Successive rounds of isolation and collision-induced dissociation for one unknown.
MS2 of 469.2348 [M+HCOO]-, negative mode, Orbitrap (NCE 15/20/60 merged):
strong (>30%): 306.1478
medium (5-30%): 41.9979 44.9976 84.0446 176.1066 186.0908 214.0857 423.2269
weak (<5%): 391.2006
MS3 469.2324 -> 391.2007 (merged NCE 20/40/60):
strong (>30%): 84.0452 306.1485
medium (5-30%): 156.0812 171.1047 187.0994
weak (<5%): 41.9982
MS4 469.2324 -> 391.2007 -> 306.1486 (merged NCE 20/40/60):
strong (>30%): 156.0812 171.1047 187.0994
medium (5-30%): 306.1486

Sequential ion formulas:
C26H33N2O6- -(C2H6O3)-> C24H27N2O3- -(C4H7NO)-> C20H20NO2-
{"formula": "C25H32N2O4", "smiles": "CC(C)(C)c1ccc(C(=O)NC(Cc2ccccc2)C(=O)NCCCC(=O)OC)cc1"}
